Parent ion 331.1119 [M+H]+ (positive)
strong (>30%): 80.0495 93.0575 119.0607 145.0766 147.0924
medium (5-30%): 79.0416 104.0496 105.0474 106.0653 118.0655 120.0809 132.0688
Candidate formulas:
C10H24ClN4O2PS (0.0 ppm), C17H18N2O3S (+2.5 ppm), C15H20F2N2S2 (+3.1 ppm), C11H19N6O2PS (+5.6 ppm), C10H18F3N4O3P (-6.8 ppm); 75 CHNOPSFCl formulas within 10 ppm
Composition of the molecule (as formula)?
C17H18N2O3S
Annotate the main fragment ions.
147.0924 C9H11N2+; 145.0766 C9H9N2+; 119.0607 C7H7N2+; 93.0575 C6H7N+; 80.0495 C5H6N+
Loss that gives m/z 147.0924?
C8H8O3S
Substructure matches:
sulfonamide; benzene ring; pyridine; pyrrolidine
Proposed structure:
O=S(=O)(c1ccc2c(c1)CCO2)N1CCCC1c1ccncc1
MS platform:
Bruker timsTOF Pro 2
CE:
60 eV
CCS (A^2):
181.2
